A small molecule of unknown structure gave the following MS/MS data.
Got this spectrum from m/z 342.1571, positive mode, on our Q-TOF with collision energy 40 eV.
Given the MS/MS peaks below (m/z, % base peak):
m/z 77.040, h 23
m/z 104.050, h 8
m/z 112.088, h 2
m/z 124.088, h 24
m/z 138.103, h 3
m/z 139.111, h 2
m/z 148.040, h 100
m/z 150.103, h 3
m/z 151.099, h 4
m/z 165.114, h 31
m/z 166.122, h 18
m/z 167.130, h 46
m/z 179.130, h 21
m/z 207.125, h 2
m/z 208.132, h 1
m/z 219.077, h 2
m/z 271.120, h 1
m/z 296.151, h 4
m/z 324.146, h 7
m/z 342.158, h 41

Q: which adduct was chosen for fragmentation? [M+H]+. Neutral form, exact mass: 341.1488. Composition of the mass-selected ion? C17H20N5O3+. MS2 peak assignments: 167.130 C8H15N4+; 165.114 C8H13N4+; 148.040 C8H6NO2+; 124.088 C6H10N3+; 77.040 C6H5+. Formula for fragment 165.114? C8H13N4+. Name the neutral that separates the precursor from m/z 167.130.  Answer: C9H5NO3. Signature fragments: 77.040 = phenyl. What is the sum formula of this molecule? C17H19N5O3. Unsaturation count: 11. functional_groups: amide; benzene ring. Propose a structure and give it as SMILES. CC(C)c1nnc2n1CCN(C(=O)Cn1c(=O)oc3ccccc31)C2.
